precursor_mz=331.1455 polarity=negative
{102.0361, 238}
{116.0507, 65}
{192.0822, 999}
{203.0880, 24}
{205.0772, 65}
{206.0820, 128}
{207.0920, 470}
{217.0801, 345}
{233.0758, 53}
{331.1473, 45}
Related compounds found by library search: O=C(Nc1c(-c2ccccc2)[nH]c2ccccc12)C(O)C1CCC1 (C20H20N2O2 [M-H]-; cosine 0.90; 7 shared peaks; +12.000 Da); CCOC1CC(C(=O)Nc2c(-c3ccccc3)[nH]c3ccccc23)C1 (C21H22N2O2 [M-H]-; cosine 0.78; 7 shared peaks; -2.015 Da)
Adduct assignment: [M-H]-
Candidate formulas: C21H20N2O2 (+0.9 ppm), C8H19F3N8O3 (-1.3 ppm), C8H25ClN8O2S (+5.4 ppm); 50 CHNOPSFCl formulas within 10 ppm
Proposed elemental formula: C21H20N2O2
Canonical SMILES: O=C(Nc1c(-c2ccccc2)[nH]c2ccccc12)C1CC2CCC1O2
MS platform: Bruker timsTOF Pro 2
CE: 60 eV
Collision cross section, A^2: 178.0
